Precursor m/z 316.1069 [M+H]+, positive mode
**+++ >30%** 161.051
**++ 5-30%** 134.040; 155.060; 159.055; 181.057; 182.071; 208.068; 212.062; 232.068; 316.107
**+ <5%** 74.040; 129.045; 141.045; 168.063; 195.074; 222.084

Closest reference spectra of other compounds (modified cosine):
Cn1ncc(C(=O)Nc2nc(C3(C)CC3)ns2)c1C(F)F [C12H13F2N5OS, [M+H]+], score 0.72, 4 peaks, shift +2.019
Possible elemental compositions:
C14H13F4N3O (+0.5 ppm), C9H19F2N5OS2 (-0.9 ppm), C11H14F5N3O2 (-3.2 ppm), C11H20ClF2N3OS (+4.0 ppm), C15H9N9 (+4.9 ppm); 27 CHNOPSFCl formulas within 5 ppm
What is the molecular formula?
C14H13F4N3O
Inferred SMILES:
FC(F)c1nc(N2CCOC(C(F)F)C2)c2ccccc2n1
MS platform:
Orbitrap ID-X
Collision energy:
NCE 60
